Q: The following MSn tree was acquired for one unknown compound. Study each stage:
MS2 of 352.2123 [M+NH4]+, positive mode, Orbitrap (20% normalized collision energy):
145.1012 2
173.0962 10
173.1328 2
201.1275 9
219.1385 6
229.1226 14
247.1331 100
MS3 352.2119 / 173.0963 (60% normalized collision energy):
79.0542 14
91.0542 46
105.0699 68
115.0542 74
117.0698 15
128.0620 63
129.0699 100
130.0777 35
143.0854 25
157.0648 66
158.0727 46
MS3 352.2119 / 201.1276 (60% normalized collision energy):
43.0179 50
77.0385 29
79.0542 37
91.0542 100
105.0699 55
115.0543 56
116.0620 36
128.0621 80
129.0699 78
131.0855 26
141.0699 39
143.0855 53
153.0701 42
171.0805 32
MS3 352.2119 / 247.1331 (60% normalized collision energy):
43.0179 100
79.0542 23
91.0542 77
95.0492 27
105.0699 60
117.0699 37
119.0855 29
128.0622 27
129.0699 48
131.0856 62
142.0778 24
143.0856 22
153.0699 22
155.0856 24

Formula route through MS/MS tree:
C19H30NO5+, minus C7H17NO4 gives C12H13O+
C19H30NO5+, minus C5H13NO4 gives C14H17O+
C19H30NO5+, minus C4H11NO2 gives C15H19O3+
Top-ranked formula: C19H26O5
Chemical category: Prenol lipids / Terpene lactones
Name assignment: Arnicolide C
Output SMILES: C1(C)CC2OC(=O)C(C)C2C(OC(=O)C(C)C)C2(C)C(=O)C=CC12
Natural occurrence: Centipeda minima
